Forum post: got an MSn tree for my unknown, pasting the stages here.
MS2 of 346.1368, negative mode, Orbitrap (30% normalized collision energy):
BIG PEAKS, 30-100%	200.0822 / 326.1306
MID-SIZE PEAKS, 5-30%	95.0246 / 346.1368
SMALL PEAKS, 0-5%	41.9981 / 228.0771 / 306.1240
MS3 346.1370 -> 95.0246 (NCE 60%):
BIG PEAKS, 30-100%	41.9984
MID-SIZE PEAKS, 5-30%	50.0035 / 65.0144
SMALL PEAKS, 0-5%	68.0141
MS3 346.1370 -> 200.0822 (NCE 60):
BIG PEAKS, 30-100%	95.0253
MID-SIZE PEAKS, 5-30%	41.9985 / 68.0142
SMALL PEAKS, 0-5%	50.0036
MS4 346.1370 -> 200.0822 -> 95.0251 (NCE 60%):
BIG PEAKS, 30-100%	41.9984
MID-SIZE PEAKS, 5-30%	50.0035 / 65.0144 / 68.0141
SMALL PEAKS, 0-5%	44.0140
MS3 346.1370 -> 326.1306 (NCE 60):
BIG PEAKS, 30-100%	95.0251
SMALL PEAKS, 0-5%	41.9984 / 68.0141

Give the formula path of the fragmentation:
C18H18F2N3O2- -(C14H15F2NO)-> C4H3N2O-
C18H18F2N3O2- -(C7H8F2O)-> C11H10N3O- -(C7H7N)-> C4H3N2O-
C18H18F2N3O2- -(FH)-> C18H17FN3O2-
ADDUCT: [M-H]-
FORMULA: C18H19F2N3O2
SMILES: O=C(Nc1cccc(Cn2cccnc2=O)c1)C1CCCC(F)(F)C1
